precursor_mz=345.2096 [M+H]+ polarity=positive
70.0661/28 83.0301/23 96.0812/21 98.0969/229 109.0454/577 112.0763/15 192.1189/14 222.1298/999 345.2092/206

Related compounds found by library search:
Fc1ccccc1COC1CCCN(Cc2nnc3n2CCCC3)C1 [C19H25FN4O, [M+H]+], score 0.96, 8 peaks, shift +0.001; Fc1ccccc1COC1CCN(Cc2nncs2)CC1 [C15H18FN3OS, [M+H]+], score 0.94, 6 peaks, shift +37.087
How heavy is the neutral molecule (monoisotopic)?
344.2012
Which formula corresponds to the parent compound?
C19H25FN4O
Which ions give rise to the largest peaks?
222.1298 C13H17FNO+, 109.0454 C7H6F+, 98.0969 C6H12N+
List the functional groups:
tertiary amine, benzene ring, piperidine, aryl fluoride
Propose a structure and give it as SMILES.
Cc1nnc(CN2CCCC(OCc3ccccc3F)C2)n1C1CC1
Which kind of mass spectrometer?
Bruker timsTOF Pro 2
CE:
20/40/60 eV combined
Collision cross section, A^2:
180.4
